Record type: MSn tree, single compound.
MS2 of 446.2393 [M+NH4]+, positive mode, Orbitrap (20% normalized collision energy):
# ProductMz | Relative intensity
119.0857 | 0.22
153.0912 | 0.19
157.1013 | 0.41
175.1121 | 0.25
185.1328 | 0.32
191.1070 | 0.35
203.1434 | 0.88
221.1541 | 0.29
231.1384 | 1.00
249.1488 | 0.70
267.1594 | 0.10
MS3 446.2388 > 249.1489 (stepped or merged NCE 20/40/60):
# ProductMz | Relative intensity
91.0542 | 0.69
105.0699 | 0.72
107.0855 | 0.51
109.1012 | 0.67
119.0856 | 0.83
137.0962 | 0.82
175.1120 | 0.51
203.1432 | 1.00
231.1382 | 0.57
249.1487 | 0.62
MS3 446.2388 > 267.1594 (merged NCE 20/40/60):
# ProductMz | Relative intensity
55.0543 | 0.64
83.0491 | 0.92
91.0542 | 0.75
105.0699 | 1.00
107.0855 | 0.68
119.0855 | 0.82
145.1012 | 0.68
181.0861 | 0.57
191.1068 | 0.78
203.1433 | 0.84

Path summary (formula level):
C21H36NO9+ -(C6H15NO6)-> C15H21O3+
C21H36NO9+ -(C6H13NO5)-> C15H23O4+
Q: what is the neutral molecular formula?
C21H32O9
Which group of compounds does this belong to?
Prenol lipids / Terpene glycosides
Write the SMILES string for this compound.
C=CC1(C)CC(O)C2C(C)C(=O)OC2C1C(C)=COC1OC(CO)C(O)C(O)C1O
